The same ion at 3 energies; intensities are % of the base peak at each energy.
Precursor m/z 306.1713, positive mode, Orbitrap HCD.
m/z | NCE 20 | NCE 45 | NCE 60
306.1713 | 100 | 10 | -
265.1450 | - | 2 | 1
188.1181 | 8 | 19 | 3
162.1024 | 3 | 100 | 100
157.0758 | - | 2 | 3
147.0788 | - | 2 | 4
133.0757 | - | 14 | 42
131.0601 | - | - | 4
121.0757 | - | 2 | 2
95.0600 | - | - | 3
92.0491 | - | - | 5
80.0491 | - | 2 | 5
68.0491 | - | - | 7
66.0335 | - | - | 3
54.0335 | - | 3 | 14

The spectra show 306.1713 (C18H20N5+) as the strongest signal at low energy, with 162.1024 (C9H12N3+) taking its place at high energy.
{"adduct": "[M+H]+", "fragments": "188.1181 C11H14N3+, 162.1024 C9H12N3+, 133.0757 C8H9N2+, 54.0335 C3H4N+", "formula": "C18H19N5", "smiles": "Cc1cc(N2CC(n3cnc4ccccc43)C2)nc(C2CC2)n1"}
